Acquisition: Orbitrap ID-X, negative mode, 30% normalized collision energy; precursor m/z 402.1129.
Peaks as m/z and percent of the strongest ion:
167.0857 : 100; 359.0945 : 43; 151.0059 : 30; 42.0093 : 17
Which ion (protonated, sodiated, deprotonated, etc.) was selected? [M-H]-. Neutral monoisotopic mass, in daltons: 403.1200. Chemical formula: C22H18ClN5O. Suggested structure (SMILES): O=C(NCc1nnnn1-c1ccc(Cl)cc1)C(c1ccccc1)c1ccccc1.
